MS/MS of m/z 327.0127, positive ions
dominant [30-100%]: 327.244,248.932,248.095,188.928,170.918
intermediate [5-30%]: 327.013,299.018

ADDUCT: [M+H]+
NEUTRAL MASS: 326.0055
FORMULA: C16H11BrN2O
FRAGMENTS: 299.018 C15H12BrN2+; 248.095 C16H12N2O+
NEUTRAL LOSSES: CO (carbon monoxide) to 299.018, Br (a bromine radical) to 248.095
RDBE: 12
NAME: kenpaullone
SMILES: O=C1Cc2c([nH]c3ccc(Br)cc23)-c2ccccc2N1
INSTRUMENT: Orbitrap ID-X
COLLISION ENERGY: NCE 20%
